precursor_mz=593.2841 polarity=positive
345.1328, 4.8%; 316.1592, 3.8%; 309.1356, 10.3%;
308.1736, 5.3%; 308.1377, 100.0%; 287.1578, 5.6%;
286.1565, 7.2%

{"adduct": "[2M+Na]+", "formula": "C16H19N3O2", "fragments": "308.1377 C16H19N3NaO2+", "instrument": "Bruker timsTOF Pro 2", "collision_energy": "40 eV", "ccs": "226.7"}
